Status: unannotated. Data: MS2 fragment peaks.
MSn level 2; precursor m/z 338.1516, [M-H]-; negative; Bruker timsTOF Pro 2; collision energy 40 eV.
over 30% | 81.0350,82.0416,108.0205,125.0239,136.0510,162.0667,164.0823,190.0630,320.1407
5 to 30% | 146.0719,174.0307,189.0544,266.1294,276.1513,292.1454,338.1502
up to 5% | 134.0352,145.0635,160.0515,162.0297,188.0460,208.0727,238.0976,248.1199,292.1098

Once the [M-H]- adduct is accounted for, M = 338.1516 + 1.0073 = 339.1589 Da.
43 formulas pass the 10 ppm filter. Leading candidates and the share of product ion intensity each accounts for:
C16H22FN3O4 -1.6 ppm, 97%
C19H21N3O3 +1.7 ppm, 100%
C13H22N7O2P +4.8 ppm, 99%
C12H18FN9O2 +6.3 ppm, 99%
m/z 276.1513 unexplained by C13H22N7O2P; explained by C19H21N3O3 as C18H18N3-.
Fragment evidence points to C19H21N3O3; deviation +1.7 ppm, 11 rings plus double bonds.
Fragment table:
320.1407 C19H18N3O2-, loss of water (H2O)
190.0630 C9H8N3O2-, loss of C10H12O
164.0823 C8H10N3O-, loss of C11H10O2
162.0667 C8H8N3O-, loss of C11H12O2
136.0510 C6H6N3O-, loss of C13H14O2
125.0239 C6H5O3-, loss of C13H15N3
108.0205 C4H2N3O-, loss of C15H18O2
82.0416 C3H4N3-, loss of C16H16O3
81.0350 C5H5O-, loss of C14H15N3O2
Which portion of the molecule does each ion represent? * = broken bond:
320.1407 *C(=O)C1CCC1C(=O)Nc1ccnn1C1CCCc2ccccc21
190.0630 *C(=O)C1CCC1C(=O)Nc1ccnn1*
164.0823 *C1CCC1C(=O)Nc1ccnn1*
162.0667 *C1CCC1C(=O)Nc1ccnn1*
So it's O=C(O)C1CCC1C(=O)Nc1ccnn1C1CCCc2ccccc21, which fits C19H21N3O3.
